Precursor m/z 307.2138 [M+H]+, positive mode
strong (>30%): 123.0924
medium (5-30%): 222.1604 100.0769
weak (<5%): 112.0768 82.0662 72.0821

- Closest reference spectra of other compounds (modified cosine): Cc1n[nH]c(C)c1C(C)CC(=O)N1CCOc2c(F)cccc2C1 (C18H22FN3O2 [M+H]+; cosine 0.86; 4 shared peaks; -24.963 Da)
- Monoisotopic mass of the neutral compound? 306.2056
- Possible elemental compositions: C16H26N4O2 (+3.1 ppm), C11H27ClN8 (+5.9 ppm), C11H24F2N8 (-8.7 ppm); 11 CHNOPSFCl formulas within 10 ppm
- Chemical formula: C16H26N4O2
- Major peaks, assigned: 222.1604 C12H20N3O+; 123.0924 C7H11N2+; 100.0769 C5H10NO+
- Please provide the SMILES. CCC1C(=O)N(CC)CCN1C(=O)C(C)c1c(C)n[nH]c1C
- Instrument: Bruker timsTOF Pro 2
- CE: 40 eV
- CCS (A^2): 171.9
